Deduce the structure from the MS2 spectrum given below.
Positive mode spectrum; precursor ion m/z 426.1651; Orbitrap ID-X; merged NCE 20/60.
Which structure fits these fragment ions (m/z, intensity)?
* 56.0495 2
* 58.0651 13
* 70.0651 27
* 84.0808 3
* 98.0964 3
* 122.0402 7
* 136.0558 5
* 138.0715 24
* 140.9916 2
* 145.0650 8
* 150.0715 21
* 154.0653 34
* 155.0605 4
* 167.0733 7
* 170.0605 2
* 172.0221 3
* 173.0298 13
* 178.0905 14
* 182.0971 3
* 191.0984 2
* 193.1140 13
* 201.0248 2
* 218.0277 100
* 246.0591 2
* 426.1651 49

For [M+H]+ the neutral molecule weighs 426.1651 - 1.0073 = 425.1578.
Formula: C23H24FN3O2S, +1.2 ppm, RDBE 13 (one of 84 candidates at 5 ppm).
Reading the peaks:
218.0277 C11H8NO2S+, loss of C12H17FN2
193.1140 C11H14FN2+, loss of C12H11NO2S
173.0298 C10H7NS+, loss of C13H18FN2O2
154.0653 C11H8N+, loss of C12H17FN2O2S
150.0715 C9H9FN+, loss of C14H16N2O2S
138.0715 C8H9FN+, loss of C15H16N2O2S
70.0651 C4H8N+, loss of C19H17FN2O2S
Record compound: Fananserin [C23H24FN3O2S] c1ccc2cccc3c2c1N(CCCN1CCN(c2ccc(F)cc2)CC1)S3(=O)=O
